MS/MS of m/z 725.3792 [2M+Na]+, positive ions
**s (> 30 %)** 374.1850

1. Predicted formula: C21H25N3O2
2. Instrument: Bruker timsTOF Pro 2
3. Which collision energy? 40 eV
4. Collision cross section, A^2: 272.0
